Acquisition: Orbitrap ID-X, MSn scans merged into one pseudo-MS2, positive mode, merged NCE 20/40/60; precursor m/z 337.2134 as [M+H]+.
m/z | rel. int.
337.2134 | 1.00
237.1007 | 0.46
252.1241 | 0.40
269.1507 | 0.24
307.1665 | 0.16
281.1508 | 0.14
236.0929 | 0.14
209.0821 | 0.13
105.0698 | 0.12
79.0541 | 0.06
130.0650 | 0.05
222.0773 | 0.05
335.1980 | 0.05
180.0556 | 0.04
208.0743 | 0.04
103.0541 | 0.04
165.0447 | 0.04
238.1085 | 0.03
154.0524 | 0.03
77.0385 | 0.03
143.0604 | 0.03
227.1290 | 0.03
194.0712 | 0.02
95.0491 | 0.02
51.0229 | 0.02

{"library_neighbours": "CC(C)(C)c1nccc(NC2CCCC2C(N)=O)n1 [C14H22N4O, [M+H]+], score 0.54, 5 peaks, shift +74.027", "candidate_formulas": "C15H29FN2O5 (+0.2 ppm), C19H24N6 (-0.4 ppm), C18H28F4O (-4.5 ppm); 13 CHNOPSFCl formulas within 5 ppm", "formula": "C19H24N6", "fragments": "307.1665 C17H19N6+, 281.1508 C15H17N6+, 269.1507 C14H17N6+, 252.1241 C14H14N5+, 237.1007 C13H11N5+, 236.0929 C13H10N5+, 105.0698 C8H9+, 103.0541 C8H7+", "smiles": "Cc1ccc(Nc2nc(N3CCCCC3)nc3c2cnn3C)c(C)c1"}
